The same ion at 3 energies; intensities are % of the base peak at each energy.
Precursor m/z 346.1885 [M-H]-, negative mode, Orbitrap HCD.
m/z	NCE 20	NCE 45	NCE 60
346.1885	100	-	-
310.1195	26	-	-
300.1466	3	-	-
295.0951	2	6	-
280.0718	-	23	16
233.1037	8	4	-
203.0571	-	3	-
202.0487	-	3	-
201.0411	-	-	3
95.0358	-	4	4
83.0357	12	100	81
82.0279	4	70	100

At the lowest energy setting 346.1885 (C17H24N5O3-) is the base peak; at the highest, 82.0279 (C2H2N4-) is.
FRAGMENTS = 83.0357 C2H3N4-; 82.0279 C2H2N4-
FORMULA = C17H25N5O3
SMILES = CC(C)(C)NC(=O)COc1ccc(CNc2ncn[nH]2)cc1OCC
